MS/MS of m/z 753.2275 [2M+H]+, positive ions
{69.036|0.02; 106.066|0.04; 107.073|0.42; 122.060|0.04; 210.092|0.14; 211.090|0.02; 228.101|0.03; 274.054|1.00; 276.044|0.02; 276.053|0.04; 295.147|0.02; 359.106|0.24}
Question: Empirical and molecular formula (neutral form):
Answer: C18H20N2O5S
Question: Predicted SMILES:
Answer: c1ccc(C(=O)NCC(C)C(=O)O)cc1S(=O)(=O)Nc1cccc(C)c1
Question: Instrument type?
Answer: Bruker timsTOF Pro 2
Question: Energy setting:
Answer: 60 eV
Question: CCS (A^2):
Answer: 262.3
